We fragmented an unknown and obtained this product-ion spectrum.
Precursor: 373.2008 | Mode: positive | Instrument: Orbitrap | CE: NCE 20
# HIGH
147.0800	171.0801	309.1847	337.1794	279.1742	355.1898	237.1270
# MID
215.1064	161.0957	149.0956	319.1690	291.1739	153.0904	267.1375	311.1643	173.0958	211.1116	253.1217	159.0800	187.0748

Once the [M+H]+ adduct is accounted for, M = 373.2008 - 1.0073 = 372.1935 Da.
With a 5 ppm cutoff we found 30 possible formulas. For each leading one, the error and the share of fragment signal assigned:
C22H28O5 -0.4 ppm, 86%
C15H28N6O3S -2.2 ppm, 79%
C16H29N4O4P +2.4 ppm, 79%
C15H26ClFN8 -4.8 ppm, 83%
Note: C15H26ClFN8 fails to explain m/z 355.1898, but C22H28O5 accounts for it as C22H27O4+.
C22H28O5 accounts for the largest share of fragment intensity and is selected (-0.4 ppm, RDBE 9).
Breaking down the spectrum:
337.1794 C22H25O3+, loss of two waters (H4O2)
309.1847 C21H25O2+, loss of CH4O3
279.1742 C20H23O+, loss of C2H6O4
171.0801 C12H11O+, loss of C10H18O4
147.0800 C10H11O+, loss of C12H18O4
Pieces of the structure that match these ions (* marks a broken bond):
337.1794 *CC(=O)C1(*)C(C)CC2C3CCC4=CC(=O)C=CC4(C)C3C(=O)CC21C
Conclusion: meprednisone, C22H28O5, CC1CC2C3CCC4=CC(=O)C=CC4(C)C3C(=O)CC2(C)C1(O)C(=O)CO.
Without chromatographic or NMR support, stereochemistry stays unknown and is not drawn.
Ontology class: Lipids and lipid-like molecules > Steroids and steroid derivatives > Hydroxysteroids
